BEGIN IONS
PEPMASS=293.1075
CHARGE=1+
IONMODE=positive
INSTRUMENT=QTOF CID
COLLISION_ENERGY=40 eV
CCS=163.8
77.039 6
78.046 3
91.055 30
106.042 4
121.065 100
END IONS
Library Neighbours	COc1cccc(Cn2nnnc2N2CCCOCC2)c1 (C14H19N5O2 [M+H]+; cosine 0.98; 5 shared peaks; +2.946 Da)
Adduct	[M+H]+
Formula	C13H16N4O2S
Rdbe	8
Groups	amide; methoxy; thioether; benzene ring
Smiles	COc1cccc(CSc2nnc(C)n2CC(N)=O)c1
